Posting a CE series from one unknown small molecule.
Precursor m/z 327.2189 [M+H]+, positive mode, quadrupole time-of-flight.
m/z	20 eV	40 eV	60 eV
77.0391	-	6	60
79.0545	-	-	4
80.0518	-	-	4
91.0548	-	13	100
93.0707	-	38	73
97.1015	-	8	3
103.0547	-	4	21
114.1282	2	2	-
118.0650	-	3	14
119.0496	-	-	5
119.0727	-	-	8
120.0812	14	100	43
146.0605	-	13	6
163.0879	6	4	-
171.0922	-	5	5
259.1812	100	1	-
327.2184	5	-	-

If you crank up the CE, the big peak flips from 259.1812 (C16H23N2O+) to 91.0548 (C7H7+).
Annotated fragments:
259.1812 C16H23N2O+, 146.0605 C9H8NO+, 120.0812 C8H10N+, 118.0650 C8H8N+, 103.0547 C8H7+, 93.0707 C7H9+, 91.0548 C7H7+, 77.0391 C6H5+
Suggest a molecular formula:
C19H26N4O
Top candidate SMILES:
C(NC(=O)NC1CCCC1(C)C)c1ccc(Cn2cccn2)cc1
